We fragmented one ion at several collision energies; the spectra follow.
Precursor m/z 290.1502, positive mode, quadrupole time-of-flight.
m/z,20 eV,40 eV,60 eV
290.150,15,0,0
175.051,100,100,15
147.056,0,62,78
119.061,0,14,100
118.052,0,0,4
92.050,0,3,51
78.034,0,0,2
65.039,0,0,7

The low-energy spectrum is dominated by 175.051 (C9H7N2O2+), the high-energy spectrum by 119.061 (C7H7N2+).
1. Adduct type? [M+H]+
2. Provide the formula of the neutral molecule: C15H19N3O3
3. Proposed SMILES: CC1CN(C(=O)c2ccc3c(c2)[nH]c(=O)n3C)CC(C)O1
